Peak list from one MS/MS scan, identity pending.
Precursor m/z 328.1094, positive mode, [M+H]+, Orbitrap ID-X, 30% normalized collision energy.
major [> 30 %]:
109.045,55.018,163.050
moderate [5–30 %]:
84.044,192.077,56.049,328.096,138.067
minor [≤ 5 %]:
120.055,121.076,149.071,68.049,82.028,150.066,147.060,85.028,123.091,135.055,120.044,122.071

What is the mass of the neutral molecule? 327.1019. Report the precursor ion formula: C17H15FN3O3+. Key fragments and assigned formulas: 163.050 C8H7N2O2+, 109.045 C7H6F+, 55.018 C3H3O+. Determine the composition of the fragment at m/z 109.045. C7H6F+. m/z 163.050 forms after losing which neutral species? C9H8FNO. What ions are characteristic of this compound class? 109.045 = fluorobenzyl. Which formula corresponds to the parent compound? C17H14FN3O3. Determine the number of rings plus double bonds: 12. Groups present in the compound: amide, benzene ring, furan, aryl fluoride. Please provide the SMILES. O=C(Cc1ccc(F)cc1)N1CC(c2nc(-c3ccco3)no2)C1.
